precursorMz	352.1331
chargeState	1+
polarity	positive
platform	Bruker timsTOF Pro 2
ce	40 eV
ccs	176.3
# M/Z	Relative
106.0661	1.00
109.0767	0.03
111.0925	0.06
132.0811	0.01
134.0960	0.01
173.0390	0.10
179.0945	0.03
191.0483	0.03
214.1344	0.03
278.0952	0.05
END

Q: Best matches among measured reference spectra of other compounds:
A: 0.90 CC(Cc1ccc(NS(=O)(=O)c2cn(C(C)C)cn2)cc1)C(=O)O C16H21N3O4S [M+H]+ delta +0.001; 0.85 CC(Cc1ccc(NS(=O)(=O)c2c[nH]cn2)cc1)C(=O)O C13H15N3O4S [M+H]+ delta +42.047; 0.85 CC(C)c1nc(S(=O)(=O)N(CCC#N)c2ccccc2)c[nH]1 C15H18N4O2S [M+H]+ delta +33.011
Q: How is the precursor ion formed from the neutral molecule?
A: [M+H]+
Q: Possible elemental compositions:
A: C16H21N3O4S (+1.6 ppm), C17H17N7S (-2.3 ppm), C14H23FNO6P (+3.2 ppm), C9H24ClFN5O4P (+5.6 ppm); 75 CHNOPSFCl formulas within 10 ppm
Q: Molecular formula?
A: C16H21N3O4S
Q: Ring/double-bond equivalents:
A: 8
Q: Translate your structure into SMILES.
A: n1(CC)cc(S(=O)(=O)Nc2ccc(CC(C)C(=O)O)cc2)nc1C
